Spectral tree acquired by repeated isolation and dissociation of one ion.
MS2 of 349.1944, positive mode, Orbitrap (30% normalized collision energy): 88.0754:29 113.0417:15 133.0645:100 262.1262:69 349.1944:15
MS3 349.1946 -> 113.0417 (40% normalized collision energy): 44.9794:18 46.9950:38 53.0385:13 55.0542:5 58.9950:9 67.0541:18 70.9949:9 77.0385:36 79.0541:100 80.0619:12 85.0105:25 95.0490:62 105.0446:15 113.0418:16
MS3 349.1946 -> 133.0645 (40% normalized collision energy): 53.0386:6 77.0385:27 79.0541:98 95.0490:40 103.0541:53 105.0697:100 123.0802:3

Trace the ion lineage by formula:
C19H29N2O2S+ -(C13H20N2O2)-> C6H9S+
C19H29N2O2S+ -(C10H20N2OS)-> C9H9O+
Adduct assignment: [M+H]+. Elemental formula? C19H28N2O2S. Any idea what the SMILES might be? Cc1ccc(C)c(C(=O)NCC2(N3CCOCC3)CCSCC2)c1. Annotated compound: 2,5-dimethyl-N-{[4-(morpholin-4-yl)thian-4-yl]methyl}benzamide.
